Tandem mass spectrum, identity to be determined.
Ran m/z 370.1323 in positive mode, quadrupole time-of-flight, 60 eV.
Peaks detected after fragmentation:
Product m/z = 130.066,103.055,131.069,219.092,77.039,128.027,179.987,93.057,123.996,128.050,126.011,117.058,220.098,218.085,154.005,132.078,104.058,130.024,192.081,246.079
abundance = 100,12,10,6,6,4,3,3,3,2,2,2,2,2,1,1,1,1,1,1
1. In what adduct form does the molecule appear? [M+H]+
2. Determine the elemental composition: C20H20ClN3O2
3. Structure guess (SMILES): CC(C)NC(=O)c1ccc(Cl)c(NC(=O)Cc2c[nH]c3ccccc23)c1
